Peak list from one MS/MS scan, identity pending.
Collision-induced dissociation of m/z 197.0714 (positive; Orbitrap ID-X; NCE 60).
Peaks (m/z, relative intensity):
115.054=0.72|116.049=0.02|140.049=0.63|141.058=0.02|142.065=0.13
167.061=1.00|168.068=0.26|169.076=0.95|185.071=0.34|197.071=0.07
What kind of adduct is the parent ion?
[M+H]+
What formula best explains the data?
C12H8N2O
Superclass/class:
Harmala alkaloids
Canonical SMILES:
O=Cc1nccc2c1[nH]c1ccccc12
So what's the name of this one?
9H-pyrido[3,4-b]indole-1-carbaldehyde
